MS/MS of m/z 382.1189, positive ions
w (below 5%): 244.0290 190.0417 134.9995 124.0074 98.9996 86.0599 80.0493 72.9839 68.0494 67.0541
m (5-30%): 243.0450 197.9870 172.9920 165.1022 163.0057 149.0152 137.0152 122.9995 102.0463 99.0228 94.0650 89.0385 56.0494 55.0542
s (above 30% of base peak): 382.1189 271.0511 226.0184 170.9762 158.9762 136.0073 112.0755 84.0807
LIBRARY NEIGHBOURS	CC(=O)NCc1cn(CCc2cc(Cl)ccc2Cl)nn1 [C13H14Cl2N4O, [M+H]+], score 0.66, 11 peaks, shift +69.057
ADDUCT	[M+H]+
FORMULA	C17H21Cl2N5O
FRAGMENTS	271.0511 C11H13Cl2N4+, 170.9762 C8H5Cl2+, 112.0755 C6H10NO+
SMILES	O=C(NCc1cn(CCc2cc(Cl)ccc2Cl)nn1)C1CCNCC1
INSTRUMENT	Orbitrap ID-X, MSn scans merged into one pseudo-MS2
COLLISION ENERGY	NCE 20/30/40/60 merged
